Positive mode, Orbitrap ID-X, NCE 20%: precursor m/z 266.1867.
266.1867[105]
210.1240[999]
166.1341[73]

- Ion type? [M+H]+
- What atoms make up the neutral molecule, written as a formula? C14H23N3O2
- Key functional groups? carbamate; pyrazole
- Putative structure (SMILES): CC(C)c1n[nH]c2c1CN(C(=O)OC(C)(C)C)CC2
